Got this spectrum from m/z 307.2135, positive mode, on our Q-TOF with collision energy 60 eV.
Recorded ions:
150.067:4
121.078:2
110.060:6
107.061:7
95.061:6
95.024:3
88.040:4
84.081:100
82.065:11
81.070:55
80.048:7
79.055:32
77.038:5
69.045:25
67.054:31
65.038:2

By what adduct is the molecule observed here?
[M+H]+
Determine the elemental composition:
C16H26N4O2
SMILES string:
COC1CCCCC1NC(=O)N1CCC(n2ccnc2)CC1
